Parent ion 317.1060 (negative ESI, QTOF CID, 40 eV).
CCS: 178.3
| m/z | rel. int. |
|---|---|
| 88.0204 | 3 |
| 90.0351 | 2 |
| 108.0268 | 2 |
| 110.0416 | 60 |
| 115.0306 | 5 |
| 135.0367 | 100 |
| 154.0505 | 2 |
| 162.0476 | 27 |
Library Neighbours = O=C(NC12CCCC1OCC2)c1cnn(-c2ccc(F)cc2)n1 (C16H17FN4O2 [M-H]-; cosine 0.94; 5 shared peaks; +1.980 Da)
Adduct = [M-H]-
Formula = C15H15FN4O3
Rdbe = 10
Smiles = O=C(NC1CCC(C(=O)O)C1)c1cnn(-c2ccc(F)cc2)n1
